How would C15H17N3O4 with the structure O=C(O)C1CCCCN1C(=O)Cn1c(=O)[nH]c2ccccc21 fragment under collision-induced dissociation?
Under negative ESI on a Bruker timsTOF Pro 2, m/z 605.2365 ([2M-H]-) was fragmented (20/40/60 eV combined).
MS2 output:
128.071 (9, C6H10NO2-), 145.040 (10, C8H5N2O-), 173.035 (28, C9H5N2O2-), 302.115 (100, C15H16N3O4-)
